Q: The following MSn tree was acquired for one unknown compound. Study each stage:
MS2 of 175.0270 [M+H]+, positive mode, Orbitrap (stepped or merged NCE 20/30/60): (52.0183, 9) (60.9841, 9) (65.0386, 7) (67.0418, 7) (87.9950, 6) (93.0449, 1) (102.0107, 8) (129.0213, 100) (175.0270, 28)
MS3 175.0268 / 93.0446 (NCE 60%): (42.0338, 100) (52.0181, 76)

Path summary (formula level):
C6H8ClN2O2+, minus CH3ClO2 gives C5H5N2+
Q: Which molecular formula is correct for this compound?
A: C6H7ClN2O2
Q: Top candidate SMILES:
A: Cc1c(Cl)cnn1CC(=O)O
